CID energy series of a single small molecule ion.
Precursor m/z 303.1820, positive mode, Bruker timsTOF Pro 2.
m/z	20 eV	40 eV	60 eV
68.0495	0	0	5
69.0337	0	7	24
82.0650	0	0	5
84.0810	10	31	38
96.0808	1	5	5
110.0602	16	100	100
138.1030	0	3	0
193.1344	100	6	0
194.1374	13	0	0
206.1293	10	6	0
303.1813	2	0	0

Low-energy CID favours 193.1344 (C11H17N2O+), whereas high-energy CID favours 110.0602 (C6H8NO+).
Question: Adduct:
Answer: [M+H]+
Question: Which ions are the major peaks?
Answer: 193.1344 C11H17N2O+; 110.0602 C6H8NO+; 84.0810 C5H10N+
Question: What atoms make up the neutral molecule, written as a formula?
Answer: C16H22N4O2
Question: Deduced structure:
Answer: Cc1nc(CN2CCCCC2c2noc(C3CC3)n2)oc1C
